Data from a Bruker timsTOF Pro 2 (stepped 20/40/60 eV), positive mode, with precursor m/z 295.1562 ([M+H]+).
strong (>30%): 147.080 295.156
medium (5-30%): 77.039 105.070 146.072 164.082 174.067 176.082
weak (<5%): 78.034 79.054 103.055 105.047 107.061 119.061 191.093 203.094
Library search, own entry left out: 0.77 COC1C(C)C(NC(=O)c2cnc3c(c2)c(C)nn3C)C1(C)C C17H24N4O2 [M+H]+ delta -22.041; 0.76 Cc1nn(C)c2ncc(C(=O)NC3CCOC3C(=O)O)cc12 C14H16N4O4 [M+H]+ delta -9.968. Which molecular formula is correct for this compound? C17H18N4O. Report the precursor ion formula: C17H19N4O+. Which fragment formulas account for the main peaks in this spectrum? 191.093 C9H11N4O+; 176.082 C9H10N3O+; 174.067 C9H8N3O+; 146.072 C8H8N3+; 105.070 C8H9+; 103.055 C8H7+; 79.054 C6H7+; 77.039 C6H5+. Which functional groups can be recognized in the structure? amide; benzene ring; pyridine; pyrazole. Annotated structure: C(Cc1ccccc1)NC(=O)c1cnc2c(c1)c(C)nn2C. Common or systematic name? 1,3-dimethyl-N-(2-phenylethyl)-1H-pyrazolo[3,4-b]pyridine-5-carboxamide.
